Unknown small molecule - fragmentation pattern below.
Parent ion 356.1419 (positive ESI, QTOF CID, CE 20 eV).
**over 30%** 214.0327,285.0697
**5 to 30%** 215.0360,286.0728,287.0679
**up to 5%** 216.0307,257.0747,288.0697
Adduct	[M+H]+
Formula	C19H21N3O2S
Smiles	CN(CC(=O)N1CCCC1)C(=O)c1ccc(Sc2ccccn2)cc1
Name	N-methyl-N-[2-oxo-2-(pyrrolidin-1-yl)ethyl]-4-(pyridin-2-ylsulfanyl)benzamide
